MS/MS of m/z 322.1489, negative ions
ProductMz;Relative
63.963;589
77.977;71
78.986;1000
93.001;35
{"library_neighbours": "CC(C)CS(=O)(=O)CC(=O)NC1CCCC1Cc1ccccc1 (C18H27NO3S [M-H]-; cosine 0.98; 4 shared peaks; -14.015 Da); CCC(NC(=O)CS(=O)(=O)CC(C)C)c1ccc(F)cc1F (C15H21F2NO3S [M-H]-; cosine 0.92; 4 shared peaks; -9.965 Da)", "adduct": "[M-H]-", "candidate_formulas": "C10H25N7OS2 (-0.1 ppm), C17H25NO3S (+2.0 ppm), C14H23F2NO5 (+5.4 ppm), C14H29NO3S2 (-8.4 ppm), C17H22FNO4 (+8.9 ppm); 27 CHNOPSFCl formulas within 10 ppm", "formula": "C17H25NO3S", "fragments": "93.001 C2H5O2S-, 78.986 CH3O2S-, 77.977 CH2O2S-, 63.963 O2S-", "smiles": "CC(C)CS(=O)(=O)CC(=O)NC1CCCCc2ccccc21", "instrument": "Bruker timsTOF Pro 2", "collision_energy": "60 eV", "ccs": "179.1"}
